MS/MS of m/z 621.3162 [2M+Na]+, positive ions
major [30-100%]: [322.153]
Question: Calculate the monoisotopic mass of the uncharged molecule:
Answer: 299.1634
Question: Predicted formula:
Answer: C17H21N3O2
Question: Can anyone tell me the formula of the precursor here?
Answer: C34H42N6NaO4+
Question: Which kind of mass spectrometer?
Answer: Bruker timsTOF Pro 2
Question: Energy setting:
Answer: 40 eV
Question: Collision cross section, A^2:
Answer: 238.9
